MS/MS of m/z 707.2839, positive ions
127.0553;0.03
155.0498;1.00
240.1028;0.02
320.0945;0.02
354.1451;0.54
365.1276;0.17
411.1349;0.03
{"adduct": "[2M+H]+", "neutral_mass": "353.1376", "formula": "C19H19N3O4", "fragments": "354.1451 C19H20N3O4+, 155.0498 C11H7O+", "smiles": "COCc1nc(C2COCCN2C(=O)c2cccc3ccccc23)no1", "name": "3-[5-(methoxymethyl)-1,2,4-oxadiazol-3-yl]-4-(naphthalene-1-carbonyl)morpholine", "instrument": "Bruker timsTOF Pro 2", "collision_energy": "20/40/60 eV combined", "ccs": "263.1"}
